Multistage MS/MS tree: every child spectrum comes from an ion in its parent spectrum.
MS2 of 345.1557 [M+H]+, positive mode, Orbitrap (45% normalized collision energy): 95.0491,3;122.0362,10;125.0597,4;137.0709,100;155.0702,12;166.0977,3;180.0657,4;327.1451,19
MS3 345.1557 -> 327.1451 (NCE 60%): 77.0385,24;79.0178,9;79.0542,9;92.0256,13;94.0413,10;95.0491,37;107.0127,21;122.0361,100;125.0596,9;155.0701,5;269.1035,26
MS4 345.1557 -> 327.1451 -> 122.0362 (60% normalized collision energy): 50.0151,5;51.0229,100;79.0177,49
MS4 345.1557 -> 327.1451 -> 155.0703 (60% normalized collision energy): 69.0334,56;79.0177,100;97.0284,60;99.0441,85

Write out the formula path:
C17H21N4O4+ -(H2O)-> C17H19N4O3+ -(C10H13N4O)-> C7H6O2+
formula	C17H20N4O4
smiles	COc1cc(NC(=O)c2cc(N3CCOCC3)ncn2)cc(OC)c1
